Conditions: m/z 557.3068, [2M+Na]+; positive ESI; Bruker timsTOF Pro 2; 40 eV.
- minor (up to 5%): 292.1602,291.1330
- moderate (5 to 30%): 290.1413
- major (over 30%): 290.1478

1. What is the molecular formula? C13H21N3O3
2. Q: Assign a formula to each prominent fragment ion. 290.1478 C13H21N3NaO3+
